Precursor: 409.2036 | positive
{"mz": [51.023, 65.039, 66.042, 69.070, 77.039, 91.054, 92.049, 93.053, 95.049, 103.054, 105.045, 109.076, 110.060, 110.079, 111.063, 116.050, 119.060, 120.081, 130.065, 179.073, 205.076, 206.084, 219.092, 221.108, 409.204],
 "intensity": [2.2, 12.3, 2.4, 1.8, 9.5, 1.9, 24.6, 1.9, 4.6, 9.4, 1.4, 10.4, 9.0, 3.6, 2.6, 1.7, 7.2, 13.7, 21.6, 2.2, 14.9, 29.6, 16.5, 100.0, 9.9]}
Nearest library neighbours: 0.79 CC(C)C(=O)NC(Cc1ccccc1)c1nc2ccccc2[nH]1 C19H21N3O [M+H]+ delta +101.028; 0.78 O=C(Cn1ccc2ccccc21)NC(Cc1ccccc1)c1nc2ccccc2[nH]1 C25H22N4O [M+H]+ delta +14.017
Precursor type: [M+H]+
What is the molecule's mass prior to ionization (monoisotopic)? 408.1950
Formulas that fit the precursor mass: C26H24N4O (+3.2 ppm), C11H29FN6O9 (-4.1 ppm), C13H32ClF2N6O2P (-4.3 ppm); 55 CHNOPSFCl formulas within 5 ppm
Give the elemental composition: C26H24N4O
Anything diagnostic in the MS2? 77.039 = phenyl
Top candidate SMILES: O=C(CCn1ccc2ccccc21)NC(Cc1ccccc1)c1nc2ccccc2[nH]1
MS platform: Orbitrap ID-X, MSn scans merged into one pseudo-MS2
Collision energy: stepped or merged NCE 20/30/40/45/60
